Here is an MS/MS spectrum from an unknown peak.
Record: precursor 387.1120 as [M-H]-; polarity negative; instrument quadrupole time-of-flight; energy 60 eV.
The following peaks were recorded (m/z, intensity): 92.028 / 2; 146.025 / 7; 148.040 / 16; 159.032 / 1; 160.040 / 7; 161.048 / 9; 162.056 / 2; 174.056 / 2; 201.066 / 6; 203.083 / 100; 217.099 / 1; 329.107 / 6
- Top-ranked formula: C20H21ClN2O4
- Substructures: carboxylic acid, amide, tertiary amine, benzene ring, piperazine, aryl chloride
- Can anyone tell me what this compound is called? 2-(3-{4-[(2-chlorophenyl)methyl]piperazine-1-carbonyl}phenoxy)acetic acid
- Please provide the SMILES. O=C(O)COc1cccc(C(=O)N2CCN(Cc3ccccc3Cl)CC2)c1
